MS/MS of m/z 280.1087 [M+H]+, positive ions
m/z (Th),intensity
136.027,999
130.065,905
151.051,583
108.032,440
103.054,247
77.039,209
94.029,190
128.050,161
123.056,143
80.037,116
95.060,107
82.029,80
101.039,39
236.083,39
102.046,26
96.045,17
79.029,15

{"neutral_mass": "279.1008", "formula": "C16H13N3O2", "fragments": "151.051 C7H7N2O2+, 136.027 C6H4N2O2+, 130.065 C9H8N+", "smiles": "COc1ccncc1NC(=O)c1ccc2ccccc2n1", "instrument": "Bruker timsTOF Pro 2", "collision_energy": "60 eV", "ccs": "165.4"}
